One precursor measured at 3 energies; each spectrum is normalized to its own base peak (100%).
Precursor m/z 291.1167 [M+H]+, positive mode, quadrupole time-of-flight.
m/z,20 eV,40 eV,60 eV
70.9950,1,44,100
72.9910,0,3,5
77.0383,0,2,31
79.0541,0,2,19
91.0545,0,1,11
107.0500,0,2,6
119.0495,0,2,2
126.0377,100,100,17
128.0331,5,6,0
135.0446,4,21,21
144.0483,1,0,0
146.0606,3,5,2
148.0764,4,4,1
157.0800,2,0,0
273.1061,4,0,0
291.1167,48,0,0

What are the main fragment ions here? 135.0446 C8H7O2+; 126.0377 C6H8NS+; 91.0545 C7H7+; 79.0541 C6H7+; 77.0383 C6H5+. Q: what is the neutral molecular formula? C15H18N2O2S. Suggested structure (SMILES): CCc1nc(CN(C)Cc2ccccc2C(=O)O)cs1. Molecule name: 2-({[(2-ethyl-1,3-thiazol-4-yl)methyl](methyl)amino}methyl)benzoic acid.
